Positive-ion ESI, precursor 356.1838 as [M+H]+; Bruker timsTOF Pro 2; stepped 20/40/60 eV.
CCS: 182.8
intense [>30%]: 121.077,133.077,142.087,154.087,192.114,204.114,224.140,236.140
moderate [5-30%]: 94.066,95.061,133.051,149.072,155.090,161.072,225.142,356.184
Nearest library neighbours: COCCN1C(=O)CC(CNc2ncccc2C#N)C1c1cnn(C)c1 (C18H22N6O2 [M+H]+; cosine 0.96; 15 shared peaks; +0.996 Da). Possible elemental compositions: C15H30ClNO6 (+1.0 ppm), C16H34ClNOS2 (-1.4 ppm), C17H21N7O2 (+2.4 ppm), C14H25ClF3N5 (+4.1 ppm), C10H26N7O5P (+9.1 ppm); 46 CHNOPSFCl formulas within 10 ppm. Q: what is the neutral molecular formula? C17H21N7O2. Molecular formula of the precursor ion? C17H22N7O2+. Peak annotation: 154.087 C8H12NO2+, 142.087 C7H12NO2+, 121.077 C7H9N2+. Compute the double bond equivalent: 11. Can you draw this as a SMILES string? COCCN1C(=O)CC(CNc2nccnc2C#N)C1c1cnn(C)c1.
